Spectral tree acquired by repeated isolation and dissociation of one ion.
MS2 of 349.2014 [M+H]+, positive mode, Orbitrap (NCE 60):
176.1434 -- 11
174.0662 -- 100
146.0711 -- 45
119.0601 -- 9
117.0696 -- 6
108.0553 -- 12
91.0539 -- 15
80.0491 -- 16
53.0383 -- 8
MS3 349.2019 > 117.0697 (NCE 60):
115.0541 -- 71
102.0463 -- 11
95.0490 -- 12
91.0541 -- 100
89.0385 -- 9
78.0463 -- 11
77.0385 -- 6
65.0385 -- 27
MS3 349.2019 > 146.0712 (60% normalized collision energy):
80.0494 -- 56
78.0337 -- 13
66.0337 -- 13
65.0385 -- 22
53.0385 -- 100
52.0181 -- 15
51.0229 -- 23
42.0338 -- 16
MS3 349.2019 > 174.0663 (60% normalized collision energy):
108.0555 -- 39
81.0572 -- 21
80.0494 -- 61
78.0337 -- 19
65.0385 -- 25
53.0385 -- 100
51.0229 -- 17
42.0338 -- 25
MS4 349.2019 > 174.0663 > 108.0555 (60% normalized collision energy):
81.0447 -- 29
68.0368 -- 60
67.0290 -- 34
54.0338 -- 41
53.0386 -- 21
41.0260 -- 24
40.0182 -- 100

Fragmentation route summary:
C21H25N4O+ -(C12H16N4O)-> C9H9+
C21H25N4O+ -(C13H17NO)-> C8H8N3+
C21H25N4O+ -(C12H17N)-> C9H8N3O+
Q: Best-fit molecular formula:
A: C21H24N4O
Q: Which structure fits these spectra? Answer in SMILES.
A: Cc1nc2ccnn2c(C)c1C(=O)N1CCCC(c2ccccc2)CC1
